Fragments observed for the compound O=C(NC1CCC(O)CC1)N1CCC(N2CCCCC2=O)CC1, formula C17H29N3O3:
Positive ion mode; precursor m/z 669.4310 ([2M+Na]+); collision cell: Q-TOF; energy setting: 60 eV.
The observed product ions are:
346.2107	100	C17H29N3NaO3+
284.1374	10	C14H19N3NaO2+
215.0853	21
205.1320	85	C10H18N2NaO+
Ion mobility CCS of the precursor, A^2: 254.0
